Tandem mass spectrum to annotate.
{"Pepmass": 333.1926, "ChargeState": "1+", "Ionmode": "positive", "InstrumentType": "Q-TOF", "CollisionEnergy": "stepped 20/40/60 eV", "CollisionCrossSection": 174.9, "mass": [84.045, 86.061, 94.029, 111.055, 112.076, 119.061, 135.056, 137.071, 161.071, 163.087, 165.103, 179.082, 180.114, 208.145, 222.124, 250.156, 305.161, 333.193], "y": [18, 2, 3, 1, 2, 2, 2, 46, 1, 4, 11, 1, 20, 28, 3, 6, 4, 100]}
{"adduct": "[M+H]+", "formula": "C17H24N4O3", "smiles": "CCOc1cccc(N2CCN(C(=O)CC3CCC(=O)N3)CC2)n1"}
